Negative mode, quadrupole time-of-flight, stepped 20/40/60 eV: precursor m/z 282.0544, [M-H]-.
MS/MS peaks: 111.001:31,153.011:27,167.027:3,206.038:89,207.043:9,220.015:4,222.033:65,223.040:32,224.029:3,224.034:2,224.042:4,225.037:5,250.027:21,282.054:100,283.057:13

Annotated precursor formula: C13H13ClNO4-. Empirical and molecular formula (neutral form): C13H14ClNO4. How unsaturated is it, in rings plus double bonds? 7. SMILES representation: COC(=O)C1(NC(=O)c2ccc(Cl)cc2)CCOC1.
